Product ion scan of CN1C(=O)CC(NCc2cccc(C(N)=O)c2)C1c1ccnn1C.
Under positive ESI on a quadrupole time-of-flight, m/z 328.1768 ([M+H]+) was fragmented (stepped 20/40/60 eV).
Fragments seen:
• 91.0556 → 23 C7H7+;
• 95.0617 → 26 C5H7N2+;
• 106.0665 → 19 C7H8N+;
• 119.0508 → 41 C8H7O+;
• 134.0612 → 96 C8H8NO+;
• 203.0826 → 20 C11H11N2O2+;
• 211.0881 → 30 C13H11N2O+;
• 280.1098 → 19 C16H14N3O2+;
• 311.1512 → 100 C17H19N4O2+;
• 328.1778 → 98 C17H22N5O2+
